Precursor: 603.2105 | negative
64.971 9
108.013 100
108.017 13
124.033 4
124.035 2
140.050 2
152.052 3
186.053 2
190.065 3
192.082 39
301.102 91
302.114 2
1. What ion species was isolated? [2M-H]-
2. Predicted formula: C13H19FN2O3S
3. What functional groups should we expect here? phenol, tertiary amine, sulfonamide, benzene ring, pyrrolidine, aryl fluoride
4. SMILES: c1c(O)cc(F)cc1CN1CCC(S(=O)(=O)NCC)C1
5. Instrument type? Bruker timsTOF Pro 2
6. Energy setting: 60 eV
7. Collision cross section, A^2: 229.7
